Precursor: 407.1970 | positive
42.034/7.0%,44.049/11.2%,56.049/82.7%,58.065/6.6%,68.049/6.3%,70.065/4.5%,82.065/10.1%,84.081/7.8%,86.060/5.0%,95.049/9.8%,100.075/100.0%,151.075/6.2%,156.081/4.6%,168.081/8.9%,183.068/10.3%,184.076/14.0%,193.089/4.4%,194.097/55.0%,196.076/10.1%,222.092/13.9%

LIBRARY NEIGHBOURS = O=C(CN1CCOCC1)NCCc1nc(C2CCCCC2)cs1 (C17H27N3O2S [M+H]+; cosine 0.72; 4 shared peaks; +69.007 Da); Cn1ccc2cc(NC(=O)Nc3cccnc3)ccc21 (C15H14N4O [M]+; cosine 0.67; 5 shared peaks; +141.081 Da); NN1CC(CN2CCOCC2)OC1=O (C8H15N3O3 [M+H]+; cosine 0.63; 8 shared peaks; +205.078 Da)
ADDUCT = [M+H]+
FORMULA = C24H26N2O4
FRAGMENTS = 194.097 C14H12N+; 100.075 C5H10NO+; 56.049 C3H6N+
CLASS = Indoles and derivatives / Carbazoles
SMILES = c1cccc(OCCNCC(O)COc2cccc3[nH]c4ccccc4c23)c1OC
NAME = carvedilol
INSTRUMENT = Orbitrap ID-X
COLLISION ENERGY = 60% (normalized)
